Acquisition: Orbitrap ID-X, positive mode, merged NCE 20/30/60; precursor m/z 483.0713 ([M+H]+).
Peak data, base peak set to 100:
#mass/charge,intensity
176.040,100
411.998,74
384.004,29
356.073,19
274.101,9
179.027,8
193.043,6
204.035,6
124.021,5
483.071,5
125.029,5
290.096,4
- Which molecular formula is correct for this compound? C20H20ClFN4O3S2
- Which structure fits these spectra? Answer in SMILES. Cc1csc(-c2cc(S(=O)(=O)Nc3cc(F)ccc3Cl)cn2CC(=O)N2CCCC2)n1
